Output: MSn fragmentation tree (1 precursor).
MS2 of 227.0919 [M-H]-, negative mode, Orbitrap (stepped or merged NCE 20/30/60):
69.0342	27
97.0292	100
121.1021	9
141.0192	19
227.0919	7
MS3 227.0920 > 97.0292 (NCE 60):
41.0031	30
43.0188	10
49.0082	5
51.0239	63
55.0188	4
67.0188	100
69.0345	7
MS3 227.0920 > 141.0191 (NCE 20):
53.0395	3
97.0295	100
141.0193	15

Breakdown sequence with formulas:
C11H15O5- -(C6H10O3)-> C5H5O2-
C11H15O5- -(C5H10O)-> C6H5O4-
formula	C11H16O5
smiles	CCCCC(O)C1OC(=O)C(C)=C1C(=O)O
name	Aspertamarinoic acid
